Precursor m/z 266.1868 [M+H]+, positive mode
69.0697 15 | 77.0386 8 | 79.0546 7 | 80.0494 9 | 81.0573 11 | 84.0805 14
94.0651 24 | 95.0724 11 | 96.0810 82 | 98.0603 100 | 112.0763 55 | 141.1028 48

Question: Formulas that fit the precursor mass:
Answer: C7H23N9S (-0.7 ppm), C14H23N3O2 (+1.9 ppm), C11H24FN3O3 (-2.4 ppm); 7 CHNOPSFCl formulas within 10 ppm
Question: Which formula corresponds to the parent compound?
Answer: C14H23N3O2
Question: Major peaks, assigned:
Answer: 141.1028 C7H13N2O+; 112.0763 C6H10NO+; 98.0603 C5H8NO+; 96.0810 C6H10N+; 94.0651 C6H8N+
Question: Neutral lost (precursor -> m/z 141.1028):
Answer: C7H11NO
Question: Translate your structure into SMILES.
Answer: C=CCN(CC=C)C(=O)CN1CCC(C(N)=O)CC1
Question: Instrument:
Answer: Bruker timsTOF Pro 2
Question: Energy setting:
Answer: 60 eV
Question: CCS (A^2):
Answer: 164.6
